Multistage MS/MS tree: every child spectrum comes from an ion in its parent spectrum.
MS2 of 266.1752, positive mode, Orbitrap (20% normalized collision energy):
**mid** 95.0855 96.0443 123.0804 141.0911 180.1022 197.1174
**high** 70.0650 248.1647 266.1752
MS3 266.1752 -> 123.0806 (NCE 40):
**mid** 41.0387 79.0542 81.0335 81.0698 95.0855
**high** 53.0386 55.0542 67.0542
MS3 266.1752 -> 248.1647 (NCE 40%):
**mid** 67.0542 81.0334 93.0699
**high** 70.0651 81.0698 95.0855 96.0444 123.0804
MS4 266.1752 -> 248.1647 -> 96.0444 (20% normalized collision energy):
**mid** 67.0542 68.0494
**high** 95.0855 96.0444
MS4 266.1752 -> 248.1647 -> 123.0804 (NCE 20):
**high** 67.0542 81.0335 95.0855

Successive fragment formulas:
C15H24NO3+ -(C7H13NO2)-> C8H11O+
C15H24NO3+ -(H2O)-> C15H22NO2+ -(C10H16O)-> C5H6NO+
C15H24NO3+ -(H2O)-> C15H22NO2+ -(C7H11NO)-> C8H11O+
{"adduct": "[M+H-H2O]+", "formula": "C15H25NO4", "smiles": "CC(C(=O)CCCCC(O)C(C)O)C(=O)N1C=CCC1"}
